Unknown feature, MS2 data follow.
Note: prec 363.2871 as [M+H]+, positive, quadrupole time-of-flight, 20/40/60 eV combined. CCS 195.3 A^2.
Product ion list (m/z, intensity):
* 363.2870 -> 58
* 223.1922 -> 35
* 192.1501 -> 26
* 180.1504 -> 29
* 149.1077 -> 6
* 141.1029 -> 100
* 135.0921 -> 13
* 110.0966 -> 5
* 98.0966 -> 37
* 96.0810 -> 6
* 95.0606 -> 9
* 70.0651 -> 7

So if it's [M+H]+, the molecule itself is 363.2871 - 1.0073 = 362.2798 Da.
How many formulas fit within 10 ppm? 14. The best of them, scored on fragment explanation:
C19H34N6O +1.1 ppm, 100%
C16H35FN6O2 -2.0 ppm, 57%
C17H39N4O2P -3.4 ppm, 57%
Fragment-based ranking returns C19H34N6O; error = +1.1 ppm, RDBE = 6.
Assigned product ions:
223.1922 C12H23N4+, loss of C7H12N2O
192.1501 C11H18N3+, loss of C8H17N3O
180.1504 C10H18N3+, loss of C9H17N3O
141.1029 C7H13N2O+, loss of C12H22N4
98.0966 C6H12N+, loss of C13H23N5O
Candidate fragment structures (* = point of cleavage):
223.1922 *N(C)CC1CCCN(C)C1c1cnn(C)c1
192.1501 *CC1CCCN(C)C1c1cnn(C)c1
180.1504 *C1CCCN(C)C1c1cnn(C)c1
141.1029 *C(=O)NC1CCN(C)CC1
Conclusion: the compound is CN1CCC(NC(=O)N(C)CC2CCCN(C)C2c2cnn(C)c2)CC1, formula C19H34N6O.
